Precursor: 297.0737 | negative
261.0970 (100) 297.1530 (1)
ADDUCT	[M+Cl]-
NEUTRAL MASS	262.1041
FORMULA	C10H13F3N4O
PRECURSOR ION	C10H13ClF3N4O-
FRAGMENTS	261.0970 C10H12F3N4O-
NEUTRAL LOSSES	ClH (hydrogen chloride) to 261.0970
GROUPS	amide; trifluoromethyl
SMILES	c1(C(F)(F)F)n[nH]c(CNC(=O)C2CCCC2)n1
INSTRUMENT	Orbitrap ID-X
COLLISION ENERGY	20% (normalized)
